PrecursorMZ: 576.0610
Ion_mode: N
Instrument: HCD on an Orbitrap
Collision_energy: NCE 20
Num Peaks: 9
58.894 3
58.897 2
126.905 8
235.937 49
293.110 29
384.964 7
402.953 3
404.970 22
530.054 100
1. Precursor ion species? [M+HCOO]-
2. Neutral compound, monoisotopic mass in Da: 531.0631
3. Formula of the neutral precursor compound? C21H21F3IN3O2
4. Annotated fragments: 530.054 C21H20F3IN3O2-, 235.937 C6H4FIN-, 126.905 I-
5. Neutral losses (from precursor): CH2O2 (formic acid from the adduct) to 530.054
6. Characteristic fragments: 126.905 = iodide
7. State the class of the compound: Benzenoids > Benzene and substituted derivatives > Benzoic acids and derivatives
8. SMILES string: O=C(c1ccc(F)c(F)c1Nc1ccc(I)cc1F)N1CC(O)(C2CCCCN2)C1
9. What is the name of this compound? Cobimetinib
